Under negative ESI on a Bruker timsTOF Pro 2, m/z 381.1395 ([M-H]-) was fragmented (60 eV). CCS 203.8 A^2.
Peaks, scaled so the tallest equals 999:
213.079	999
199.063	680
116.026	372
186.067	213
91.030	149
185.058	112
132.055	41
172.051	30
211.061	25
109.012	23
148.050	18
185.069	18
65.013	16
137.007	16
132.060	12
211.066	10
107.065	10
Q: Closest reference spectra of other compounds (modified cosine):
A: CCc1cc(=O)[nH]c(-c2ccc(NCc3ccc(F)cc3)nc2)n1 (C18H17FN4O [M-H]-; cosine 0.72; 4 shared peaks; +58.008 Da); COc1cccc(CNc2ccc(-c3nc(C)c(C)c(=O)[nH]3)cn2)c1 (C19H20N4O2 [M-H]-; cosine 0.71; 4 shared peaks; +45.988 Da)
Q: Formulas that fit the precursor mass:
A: C20H22N4O2S (+1.1 ppm), C10H23FN10OS2 (-3.7 ppm), C18H21F3N4S (+7.5 ppm); 113 CHNOPSFCl formulas within 10 ppm
Q: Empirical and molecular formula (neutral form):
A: C20H22N4O2S
Q: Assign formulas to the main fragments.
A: 213.079 C11H9N4O-, 199.063 C10H7N4O-, 186.067 C10H8N3O-, 91.030 C5H3N2-
Q: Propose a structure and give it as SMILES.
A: COc1cc(CN(C)c2ccc(-c3nc(C)cc(=O)[nH]3)cn2)ccc1SC
